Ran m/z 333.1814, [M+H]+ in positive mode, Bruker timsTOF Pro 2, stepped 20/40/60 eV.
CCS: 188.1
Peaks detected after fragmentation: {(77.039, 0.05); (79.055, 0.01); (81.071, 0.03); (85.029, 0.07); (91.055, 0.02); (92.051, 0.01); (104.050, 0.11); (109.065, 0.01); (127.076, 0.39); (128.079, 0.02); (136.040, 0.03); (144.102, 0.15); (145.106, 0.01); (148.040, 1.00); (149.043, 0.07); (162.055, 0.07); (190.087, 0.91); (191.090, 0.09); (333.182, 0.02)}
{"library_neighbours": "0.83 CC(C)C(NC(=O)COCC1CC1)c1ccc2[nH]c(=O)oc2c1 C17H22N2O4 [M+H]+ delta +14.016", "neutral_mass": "332.1736", "candidate_formulas": "C18H24N2O4 (+1.6 ppm), C16H29FN2S2 (-4.5 ppm), C12H25N6O3P (+4.7 ppm), C17H27F2O2P (+7.4 ppm); 34 CHNOPSFCl formulas within 10 ppm", "formula": "C18H24N2O4", "smiles": "CC(C)C(NC(=O)CCC1CCCO1)c1ccc2[nH]c(=O)oc2c1"}
